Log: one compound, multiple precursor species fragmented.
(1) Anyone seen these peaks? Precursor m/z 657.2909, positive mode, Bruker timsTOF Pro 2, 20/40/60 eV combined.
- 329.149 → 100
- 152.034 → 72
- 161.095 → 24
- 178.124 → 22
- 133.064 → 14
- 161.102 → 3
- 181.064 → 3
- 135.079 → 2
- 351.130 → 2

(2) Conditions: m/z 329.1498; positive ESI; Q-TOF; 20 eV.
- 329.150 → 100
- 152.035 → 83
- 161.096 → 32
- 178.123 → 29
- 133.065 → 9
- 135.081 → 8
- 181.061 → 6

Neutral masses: 328.1418 from 657.2909 as [2M+H]+, 328.1425 from 329.1498 as [M+H]+.
1. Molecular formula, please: C18H20N2O4
2. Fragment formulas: from the [M+H]+ precursor, 178.123 C11H16NO+, 161.096 C11H13O+, 152.035 C7H6NO3+, 135.081 C9H11O+, 133.065 C9H9O+
3. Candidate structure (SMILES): CCOc1ccc(C2CC2NC(=O)c2c[nH]c(=O)cc2OC)cc1
4. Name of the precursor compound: N-[(1R,2S)-2-(4-ethoxyphenyl)cyclopropyl]-4-methoxy-6-oxo-1,6-dihydropyridine-3-carboxamide
